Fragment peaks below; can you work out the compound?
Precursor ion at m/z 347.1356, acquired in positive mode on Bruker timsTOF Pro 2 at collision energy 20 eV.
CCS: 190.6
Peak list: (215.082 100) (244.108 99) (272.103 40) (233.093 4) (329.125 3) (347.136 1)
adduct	[M+H]+
neutral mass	346.1277
precursor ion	C16H19N4O5+
fragments	272.103 C14H14N3O3+, 244.108 C13H14N3O2+, 215.082 C12H11N2O2+
neutral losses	C2H5NO2 (glycine) to 272.103
formula	C16H18N4O5
rdbe	10
groups	carboxylic acid, amide, methoxy, benzene ring, pyrazole
smiles	C(NC(=O)c1ccn(-c2cc(C)ccc2OC)n1)C(=O)NCC(=O)O
name	2-(2-{[1-(2-methoxy-5-methylphenyl)-1H-pyrazol-3-yl]formamido}acetamido)acetic acid
